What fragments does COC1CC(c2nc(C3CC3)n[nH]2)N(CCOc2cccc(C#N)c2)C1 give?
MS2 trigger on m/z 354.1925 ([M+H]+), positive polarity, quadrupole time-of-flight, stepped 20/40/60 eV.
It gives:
354.1930 = 100 C19H24N5O2+
322.1678 = 6 C18H20N5O+
245.1292 = 54 C14H17N2O2+
219.1135 = 3 C12H15N2O2+
213.1030 = 47 C13H13N2O+
110.0721 = 8 C5H8N3+
94.0662 = 20 C6H8N+
78.0349 = 2 C5H4N+
